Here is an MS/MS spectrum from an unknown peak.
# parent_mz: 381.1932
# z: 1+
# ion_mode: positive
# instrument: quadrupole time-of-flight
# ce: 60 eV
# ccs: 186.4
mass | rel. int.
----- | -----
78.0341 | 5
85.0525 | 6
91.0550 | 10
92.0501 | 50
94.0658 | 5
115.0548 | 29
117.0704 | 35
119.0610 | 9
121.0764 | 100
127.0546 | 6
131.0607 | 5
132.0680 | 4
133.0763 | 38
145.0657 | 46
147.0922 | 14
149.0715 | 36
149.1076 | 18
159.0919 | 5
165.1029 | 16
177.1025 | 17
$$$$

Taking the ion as [M+H]+, the neutral mass is 381.1932 - 1.0073 = 380.1859 Da.
66 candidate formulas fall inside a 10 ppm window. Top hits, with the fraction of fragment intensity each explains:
C18H25FN4O4 -0.2 ppm, 99%
C14H24N10OS +1.0 ppm, 99%
C19H29N2O4P -1.5 ppm, 99%
C20H29ClN2O3 -2.0 ppm, 99%
C21H24N4O3 +2.8 ppm, 99%
Candidate C21H24N4O3 preferred (+2.8 ppm, RDBE 12); candidates such as C18H25FN4O4 achieve the same coverage only with more heteroatom kinds.
How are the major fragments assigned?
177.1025 C10H13N2O+, loss of C11H12N2O2
149.1076 C9H13N2+, loss of C12H12N2O3
149.0715 C8H9N2O+, loss of C13H16N2O2
145.0657 C10H9O+, loss of C11H16N4O2
133.0763 C8H9N2+, loss of C13H16N2O3
121.0764 C7H9N2+, loss of C14H16N2O3
117.0704 C9H9+, loss of C12H16N4O3
115.0548 C9H7+, loss of C12H18N4O3
92.0501 C6H6N+, loss of C15H19N3O3
Substructure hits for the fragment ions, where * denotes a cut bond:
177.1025 *Cc1cccnc1N1CCOCC1
145.0657 *C(C)c1cc2ccccc2o1
92.0501 *Cc1cccnc1*
Compound: CC(NC(=O)NCc1cccnc1N1CCOCC1)c1cc2ccccc2o1; Formula: C21H24N4O3
